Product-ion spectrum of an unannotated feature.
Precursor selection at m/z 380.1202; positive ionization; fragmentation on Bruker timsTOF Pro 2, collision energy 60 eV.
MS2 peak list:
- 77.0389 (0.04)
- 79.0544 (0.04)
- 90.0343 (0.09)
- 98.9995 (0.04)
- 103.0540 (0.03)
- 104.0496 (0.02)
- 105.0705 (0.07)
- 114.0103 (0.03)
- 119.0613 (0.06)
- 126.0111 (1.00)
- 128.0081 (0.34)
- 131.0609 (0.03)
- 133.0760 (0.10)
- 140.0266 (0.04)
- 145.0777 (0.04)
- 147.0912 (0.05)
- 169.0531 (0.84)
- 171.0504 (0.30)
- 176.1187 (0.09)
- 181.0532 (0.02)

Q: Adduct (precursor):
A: [M+H]+
Q: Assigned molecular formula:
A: C18H22ClN3O2S
Q: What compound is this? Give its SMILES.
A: Cc1ccc(S(=O)(=O)N2CCN(Cc3ccncc3Cl)CC2)c(C)c1
Q: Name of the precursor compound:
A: 1-[(3-chloropyridin-4-yl)methyl]-4-(2,4-dimethylbenzenesulfonyl)piperazine
